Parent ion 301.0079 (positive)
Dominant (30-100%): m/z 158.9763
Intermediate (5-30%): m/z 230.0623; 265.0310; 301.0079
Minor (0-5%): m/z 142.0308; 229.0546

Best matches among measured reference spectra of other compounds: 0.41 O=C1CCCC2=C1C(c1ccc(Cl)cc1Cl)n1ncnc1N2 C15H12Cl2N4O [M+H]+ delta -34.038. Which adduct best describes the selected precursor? [M+H]+. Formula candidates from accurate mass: C11H10Cl2N4S (+1.0 ppm), C12H7F3N2S2 (+1.2 ppm), C8H5ClN6O5 (-1.2 ppm), C10H9F4O2PS (+3.1 ppm); 35 CHNOPSFCl formulas within 5 ppm. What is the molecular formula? C11H10Cl2N4S. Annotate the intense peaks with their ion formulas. 265.0310 C11H10ClN4S+, 230.0623 C11H10N4S+, 158.9763 C7H5Cl2+, 142.0308 C4H6N4S+. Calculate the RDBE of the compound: 8. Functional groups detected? thioether, benzene ring, pyrimidine, aryl chloride. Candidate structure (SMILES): Nc1cc(N)nc(SCc2ccc(Cl)c(Cl)c2)n1. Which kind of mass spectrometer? Orbitrap ID-X. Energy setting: NCE 30.
